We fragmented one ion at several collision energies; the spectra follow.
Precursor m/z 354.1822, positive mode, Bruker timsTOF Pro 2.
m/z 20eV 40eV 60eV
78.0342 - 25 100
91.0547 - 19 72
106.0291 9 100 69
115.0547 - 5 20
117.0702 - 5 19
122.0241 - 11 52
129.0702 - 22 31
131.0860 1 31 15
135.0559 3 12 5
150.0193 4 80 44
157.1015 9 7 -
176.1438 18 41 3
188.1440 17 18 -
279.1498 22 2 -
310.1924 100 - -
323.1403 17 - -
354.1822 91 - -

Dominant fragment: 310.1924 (C19H24N3O+) at low energy, 78.0342 (C5H4N+) at high energy.
Determine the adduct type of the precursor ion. [M+H]+. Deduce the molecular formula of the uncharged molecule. C20H23N3O3. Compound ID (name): rac-5-({[(2R,3S)-1-methyl-2-phenylpiperidin-3-yl]methyl}carbamoyl)pyridine-2-carboxylic acid. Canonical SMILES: CN1CCCC(CNC(=O)c2ccc(C(=O)O)nc2)C1c1ccccc1.
